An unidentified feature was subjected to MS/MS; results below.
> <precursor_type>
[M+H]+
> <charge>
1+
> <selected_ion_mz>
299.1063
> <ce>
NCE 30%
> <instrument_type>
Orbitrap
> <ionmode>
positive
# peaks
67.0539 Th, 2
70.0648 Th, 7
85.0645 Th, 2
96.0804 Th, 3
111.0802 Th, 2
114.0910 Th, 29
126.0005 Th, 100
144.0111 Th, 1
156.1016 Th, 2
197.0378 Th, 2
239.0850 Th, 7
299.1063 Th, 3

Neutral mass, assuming [M+H]+: 299.1063 - 1.0073 = 298.0990 Da.
Candidates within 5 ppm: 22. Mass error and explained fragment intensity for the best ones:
C11H12F2N6O2 +0.1 ppm, 35%
C13H18N2O4S +1.0 ppm, 100%
C12H16FN4O2P -1.6 ppm, 36%
Only C13H18N2O4S explains m/z 126.0005, assigning it to C5H4NOS+; C12H16FN4O2P does not.
C13H18N2O4S was retained as the molecular formula: +1.0 ppm, RDBE 6, best fragment agreement.
Subformula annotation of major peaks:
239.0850 C11H15N2O2S+, loss of acetic acid (C2H4O2)
126.0005 C5H4NOS+, loss of C8H15NO3
114.0910 C6H12NO+, loss of C7H7NO3S
70.0648 C4H8N+, loss of C9H11NO4S
Matched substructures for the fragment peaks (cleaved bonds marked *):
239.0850 *CN(CC1CCCO1)C(=O)c1csnc1C
126.0005 *C(=O)c1csnc1C
114.0910 *CN(*)CC1CCCO1
Confirmed: Cc1nscc1C(=O)N(CCC(=O)O)CC1CCCO1 (C13H18N2O4S).
